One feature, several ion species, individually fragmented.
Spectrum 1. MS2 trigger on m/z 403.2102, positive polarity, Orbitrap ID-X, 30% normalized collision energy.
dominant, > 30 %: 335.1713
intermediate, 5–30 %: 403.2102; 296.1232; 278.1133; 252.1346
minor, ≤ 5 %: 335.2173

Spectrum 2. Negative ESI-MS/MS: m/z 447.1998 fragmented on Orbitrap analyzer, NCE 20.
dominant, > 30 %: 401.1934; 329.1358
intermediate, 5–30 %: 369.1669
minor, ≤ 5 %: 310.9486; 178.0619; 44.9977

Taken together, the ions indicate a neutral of 402.2029 from 403.2102 as [M+H]+; 402.2016 from 447.1998 as [M+HCOO]-.
1. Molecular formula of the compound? C19H26N6O4
2. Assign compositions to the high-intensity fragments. from the [M+HCOO]- precursor, 401.1934 C19H25N6O4-; 369.1669 C18H21N6O3-; 329.1358 C15H17N6O3-
3. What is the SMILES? COCCCn1c(C(=O)NCCCn2ccnc2)cc2c(=O)n(C)c(=O)n(C)c21
